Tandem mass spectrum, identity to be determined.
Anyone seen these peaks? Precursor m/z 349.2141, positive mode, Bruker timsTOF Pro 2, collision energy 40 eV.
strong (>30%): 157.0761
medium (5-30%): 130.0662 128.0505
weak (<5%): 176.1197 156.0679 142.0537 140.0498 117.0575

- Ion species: [M+H]+
- What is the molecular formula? C20H24N6
- Can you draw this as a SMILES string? Cc1ccc(N2CCCC(NCc3cnn(-c4ccccc4)c3)C2)nn1
